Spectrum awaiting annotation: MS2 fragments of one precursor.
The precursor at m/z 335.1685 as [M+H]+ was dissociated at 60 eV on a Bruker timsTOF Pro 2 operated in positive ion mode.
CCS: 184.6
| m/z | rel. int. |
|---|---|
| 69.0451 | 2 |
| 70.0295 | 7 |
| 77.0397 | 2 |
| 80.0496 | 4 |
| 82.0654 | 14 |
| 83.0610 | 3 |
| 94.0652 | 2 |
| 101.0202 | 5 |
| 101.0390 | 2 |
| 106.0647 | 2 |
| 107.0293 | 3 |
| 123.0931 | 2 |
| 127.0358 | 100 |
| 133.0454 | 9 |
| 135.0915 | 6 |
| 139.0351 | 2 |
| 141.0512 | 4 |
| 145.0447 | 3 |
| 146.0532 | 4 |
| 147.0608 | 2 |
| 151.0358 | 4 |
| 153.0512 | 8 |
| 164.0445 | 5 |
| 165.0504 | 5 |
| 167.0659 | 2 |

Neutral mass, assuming [M+H]+: 335.1685 - 1.0073 = 334.1612 Da.
Even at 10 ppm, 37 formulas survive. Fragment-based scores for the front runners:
C12H18N10O2 -0.6 ppm, 92%
C14H21F3N4O2 -1.3 ppm, 88%
C17H20F2N4O +2.1 ppm, 100%
C15H25F2N2O2P -2.8 ppm, 88%
C10H17F3N10 +6.7 ppm, 96%
m/z 70.0295 -> C3H4NO+ (from C17H20F2N4O); no match within C10H17F3N10.
Looks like C17H20F2N4O is the answer: fragments fit, +2.1 ppm, RDBE 9.
Identify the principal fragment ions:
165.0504 C10H7F2+, loss of C7H14N4O
164.0445 C10H6F2+, loss of C7H15N4O
153.0512 C9H7F2+, loss of C8H14N4O
141.0512 C8H7F2+, loss of C9H14N4O
127.0358 C7H5F2+, loss of C10H16N4O
82.0654 C5H8N+, loss of C12H13F2N3O
70.0295 C3H4NO+, loss of C14H17F2N3
Structure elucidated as CCn1nncc1C(=O)N1CCC(Cc2ccc(F)c(F)c2)CC1; its formula is C17H20F2N4O.
